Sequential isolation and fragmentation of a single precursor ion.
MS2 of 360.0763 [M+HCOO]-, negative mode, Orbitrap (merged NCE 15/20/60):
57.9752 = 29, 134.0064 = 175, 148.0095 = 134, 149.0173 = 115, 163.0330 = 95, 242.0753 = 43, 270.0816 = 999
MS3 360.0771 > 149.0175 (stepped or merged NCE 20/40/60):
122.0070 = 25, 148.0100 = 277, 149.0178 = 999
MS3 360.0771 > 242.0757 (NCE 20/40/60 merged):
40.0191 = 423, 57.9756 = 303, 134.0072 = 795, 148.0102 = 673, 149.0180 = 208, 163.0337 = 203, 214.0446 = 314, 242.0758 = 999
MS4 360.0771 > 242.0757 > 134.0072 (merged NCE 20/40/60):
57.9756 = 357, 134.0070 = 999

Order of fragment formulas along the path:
C15H14N5O4S- -(C8H9N3O4)-> C7H5N2S-
Q: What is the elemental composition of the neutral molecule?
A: C14H13N5O2S
Q: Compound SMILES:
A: O=C(O)c1cn(C2CCN(c3nc4ccccc4s3)C2)nn1
